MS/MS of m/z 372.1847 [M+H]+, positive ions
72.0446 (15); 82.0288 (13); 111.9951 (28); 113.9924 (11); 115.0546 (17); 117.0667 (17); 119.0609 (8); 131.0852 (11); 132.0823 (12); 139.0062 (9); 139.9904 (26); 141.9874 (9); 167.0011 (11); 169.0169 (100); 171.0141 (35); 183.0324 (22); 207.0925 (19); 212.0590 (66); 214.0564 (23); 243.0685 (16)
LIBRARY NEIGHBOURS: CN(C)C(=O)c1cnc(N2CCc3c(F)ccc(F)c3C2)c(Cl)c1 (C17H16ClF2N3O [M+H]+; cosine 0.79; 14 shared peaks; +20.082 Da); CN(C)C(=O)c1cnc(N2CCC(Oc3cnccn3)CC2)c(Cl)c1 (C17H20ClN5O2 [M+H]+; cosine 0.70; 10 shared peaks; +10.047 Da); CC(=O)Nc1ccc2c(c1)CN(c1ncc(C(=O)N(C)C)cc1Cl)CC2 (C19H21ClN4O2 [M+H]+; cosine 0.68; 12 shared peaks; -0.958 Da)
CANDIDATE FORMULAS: C21H26ClN3O (+2.6 ppm), C11H23F6N5O2 (+4.9 ppm), C24H22FN3 (-6.3 ppm), C14H23ClFN9 (+6.8 ppm); 55 CHNOPSFCl formulas within 10 ppm
FORMULA: C21H26ClN3O
FRAGMENTS: 212.0590 C9H11ClN3O+; 183.0324 C8H8ClN2O+; 169.0169 C7H6ClN2O+; 139.9904 C6H3ClNO+; 111.9951 C5H3ClN+
GROUPS: amide; benzene ring; pyridine; aryl chloride
SMILES: CN(C)C(=O)c1cnc(N2CCc3ccc(C(C)(C)C)cc3C2)c(Cl)c1
NAME: 6-(7-tert-butyl-1,2,3,4-tetrahydroisoquinolin-2-yl)-5-chloro-N,N-dimethylpyridine-3-carboxamide
INSTRUMENT: Bruker timsTOF Pro 2
COLLISION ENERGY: 60 eV
CCS: 198.4
